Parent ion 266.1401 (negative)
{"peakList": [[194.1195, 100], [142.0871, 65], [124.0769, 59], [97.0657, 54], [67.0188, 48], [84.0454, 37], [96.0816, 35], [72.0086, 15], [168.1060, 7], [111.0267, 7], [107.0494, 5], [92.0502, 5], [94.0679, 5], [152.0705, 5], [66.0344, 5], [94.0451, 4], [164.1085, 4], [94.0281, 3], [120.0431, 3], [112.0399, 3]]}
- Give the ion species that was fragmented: [M-H]-
- Uncharged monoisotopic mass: 267.1471
- Molecular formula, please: C14H21NO4
- Peak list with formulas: 194.1195 C11H16NO2-; 142.0871 C7H12NO2-; 124.0769 C7H10NO-
- Candidate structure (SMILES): CCC1CCC(C(=O)NC2CC2C2CC2C(=O)O)O1
- MS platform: Bruker timsTOF Pro 2
- Energy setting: 40 eV
- Collision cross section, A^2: 164.7
